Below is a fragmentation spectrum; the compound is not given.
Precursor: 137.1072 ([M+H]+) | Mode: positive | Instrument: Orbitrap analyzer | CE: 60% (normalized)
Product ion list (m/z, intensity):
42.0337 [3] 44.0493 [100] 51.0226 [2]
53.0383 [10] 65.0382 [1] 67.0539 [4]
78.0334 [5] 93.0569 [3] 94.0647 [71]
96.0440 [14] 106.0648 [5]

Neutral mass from [M+H]+: 137.1072 - 1.0073 = 136.0999 Da.
A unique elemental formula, C8H12N2, is obtained at 5 ppm (-0.9 ppm; RDBE 4).
Observed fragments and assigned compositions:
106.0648 C7H8N+, loss of methylamine (CH5N)
94.0647 C6H8N+, loss of C2H5N
78.0334 C5H4N+, loss of C3H9N
44.0493 C2H6N+, loss of C6H7N
42.0337 C2H4N+, loss of C6H9N
Which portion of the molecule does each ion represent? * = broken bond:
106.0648 *CCc1ccccn1
94.0647 *Cc1ccccn1
78.0334 *c1ccccn1
Assigned: betahistine / C8H12N2 / CNCCc1ccccn1
Anyone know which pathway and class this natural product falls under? Alkaloids > Nicotinic acid alkaloids
Which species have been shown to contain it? Caenorhabditis elegans
